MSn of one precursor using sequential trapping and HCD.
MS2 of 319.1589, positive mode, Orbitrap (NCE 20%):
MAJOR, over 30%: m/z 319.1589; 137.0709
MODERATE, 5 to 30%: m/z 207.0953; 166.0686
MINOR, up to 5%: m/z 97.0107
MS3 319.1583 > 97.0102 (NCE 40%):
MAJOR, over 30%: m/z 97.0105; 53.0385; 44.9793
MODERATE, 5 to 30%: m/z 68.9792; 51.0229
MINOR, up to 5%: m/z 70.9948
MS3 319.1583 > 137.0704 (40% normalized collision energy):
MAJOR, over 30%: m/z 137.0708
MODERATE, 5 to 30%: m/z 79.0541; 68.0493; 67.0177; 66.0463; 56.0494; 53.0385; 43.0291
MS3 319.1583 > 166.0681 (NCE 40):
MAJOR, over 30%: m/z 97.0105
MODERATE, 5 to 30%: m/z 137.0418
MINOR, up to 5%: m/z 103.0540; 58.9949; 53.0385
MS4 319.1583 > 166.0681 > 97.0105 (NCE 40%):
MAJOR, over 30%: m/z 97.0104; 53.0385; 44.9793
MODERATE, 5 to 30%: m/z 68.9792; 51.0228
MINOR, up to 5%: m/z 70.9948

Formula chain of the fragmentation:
C16H23N4OS+ -(C11H18N4O)-> C5H5S+
C16H23N4OS+ -(C9H14N2S)-> C7H9N2O+
C16H23N4OS+ -(C7H11N3O)-> C9H12NS+ -(C4H7N)-> C5H5S+
Which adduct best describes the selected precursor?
[M+H]+
Composition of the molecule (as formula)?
C16H22N4OS
What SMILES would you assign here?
Cc1nn(C)c(C)c1C(=O)NC1CCN(Cc2ccsc2)C1
